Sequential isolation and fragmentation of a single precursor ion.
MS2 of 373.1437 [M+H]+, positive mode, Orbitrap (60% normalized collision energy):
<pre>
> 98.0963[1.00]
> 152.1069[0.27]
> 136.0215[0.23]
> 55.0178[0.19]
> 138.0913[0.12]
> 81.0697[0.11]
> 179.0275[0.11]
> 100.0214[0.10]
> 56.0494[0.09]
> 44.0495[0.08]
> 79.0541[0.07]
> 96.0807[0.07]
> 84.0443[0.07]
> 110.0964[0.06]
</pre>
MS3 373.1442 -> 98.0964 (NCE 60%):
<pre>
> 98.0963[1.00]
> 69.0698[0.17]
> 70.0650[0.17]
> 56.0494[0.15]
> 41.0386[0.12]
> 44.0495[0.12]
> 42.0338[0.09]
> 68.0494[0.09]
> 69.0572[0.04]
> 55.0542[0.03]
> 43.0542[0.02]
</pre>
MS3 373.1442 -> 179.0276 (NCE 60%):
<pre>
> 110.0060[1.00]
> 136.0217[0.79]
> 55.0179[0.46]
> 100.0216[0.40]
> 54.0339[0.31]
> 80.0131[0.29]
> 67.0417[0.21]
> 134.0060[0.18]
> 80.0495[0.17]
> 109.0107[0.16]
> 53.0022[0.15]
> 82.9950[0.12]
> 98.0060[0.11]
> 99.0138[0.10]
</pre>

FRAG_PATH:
C17H21N6O2S+ -(C11H9N5O2S)-> C6H12N+
C17H21N6O2S+ -(C9H14N4O)-> C8H7N2OS+
Q: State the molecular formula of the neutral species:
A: C17H20N6O2S
Q: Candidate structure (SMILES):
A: O=C(CCc1nc(-c2cccs2)no1)N1CCC(Cn2ccnn2)CC1
